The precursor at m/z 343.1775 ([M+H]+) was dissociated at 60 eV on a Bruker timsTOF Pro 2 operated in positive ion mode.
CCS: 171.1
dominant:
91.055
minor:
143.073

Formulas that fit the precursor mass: C18H22N4O3 (+3.0 ppm), C9H27N8O2PS (-3.8 ppm), C12H23N8O2P (+6.0 ppm), C15H32ClO4P (-7.2 ppm), C15H24ClFN6 (-9.6 ppm); 46 CHNOPSFCl formulas within 10 ppm. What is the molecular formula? C18H22N4O3. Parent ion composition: C18H23N4O3+. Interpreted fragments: 91.055 C7H7+. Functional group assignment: amide, lactam, benzene ring, morpholine, pyrazole. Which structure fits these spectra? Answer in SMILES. Cn1cc(CCNC(=O)C2COCC(=O)N2Cc2ccccc2)cn1.
